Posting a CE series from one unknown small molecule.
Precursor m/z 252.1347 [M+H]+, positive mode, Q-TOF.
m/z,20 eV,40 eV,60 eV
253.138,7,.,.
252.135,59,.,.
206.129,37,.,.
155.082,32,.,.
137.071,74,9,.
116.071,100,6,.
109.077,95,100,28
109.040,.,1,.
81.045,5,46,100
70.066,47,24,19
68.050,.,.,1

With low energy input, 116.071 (C5H10NO2+) is the prominent product ion; with high energy input, 81.045 (C4H5N2+) is.
formula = C12H17N3O3
smiles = CCn1ccc(CC(=O)N2CCCC2C(=O)O)n1
